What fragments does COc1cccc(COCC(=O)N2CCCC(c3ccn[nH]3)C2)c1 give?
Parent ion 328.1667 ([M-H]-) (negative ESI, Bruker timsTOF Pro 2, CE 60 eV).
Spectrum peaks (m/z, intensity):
Product m/z	relative abundance	assignment
81.048	10
93.047	6	C5H5N2-
106.043	100	C5H4N3-
107.064	5
149.092	4
150.105	36	C8H12N3-
CCS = 177.2
